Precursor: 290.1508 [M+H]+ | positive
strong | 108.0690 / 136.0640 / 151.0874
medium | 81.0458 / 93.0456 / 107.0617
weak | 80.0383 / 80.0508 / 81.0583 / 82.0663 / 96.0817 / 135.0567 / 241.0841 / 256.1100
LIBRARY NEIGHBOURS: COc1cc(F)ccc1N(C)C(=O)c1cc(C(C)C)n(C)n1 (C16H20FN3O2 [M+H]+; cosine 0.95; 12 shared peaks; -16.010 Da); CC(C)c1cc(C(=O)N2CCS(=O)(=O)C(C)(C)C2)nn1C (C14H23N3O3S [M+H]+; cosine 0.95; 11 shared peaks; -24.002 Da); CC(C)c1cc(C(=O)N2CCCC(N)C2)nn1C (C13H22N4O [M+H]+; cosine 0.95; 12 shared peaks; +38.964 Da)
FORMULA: C15H19N3O3
PRECURSOR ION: C15H20N3O3+
FRAGMENTS: 151.0874 C8H11N2O+, 136.0640 C7H8N2O+, 108.0690 C6H8N2+, 107.0617 C6H7N2+, 81.0458 C4H5N2+
SMILES: COc1ccc(O)c(NC(=O)c2cc(C(C)C)n(C)n2)c1
INSTRUMENT: Bruker timsTOF Pro 2
COLLISION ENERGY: 60 eV
CCS: 171.2
